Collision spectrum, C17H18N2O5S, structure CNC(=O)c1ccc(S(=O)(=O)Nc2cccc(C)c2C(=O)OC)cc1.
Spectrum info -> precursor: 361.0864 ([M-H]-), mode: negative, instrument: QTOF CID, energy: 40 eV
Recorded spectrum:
93.034 ... 0.14 / 150.056 ... 0.16 = C8H8NO2- / 164.072 ... 0.27 = C9H10NO2- / 208.077 ... 0.32 / 237.104 ... 1.00 / 265.099 ... 0.57 / 297.126 ... 0.16 / 361.088 ... 0.55 = C17H17N2O5S-.
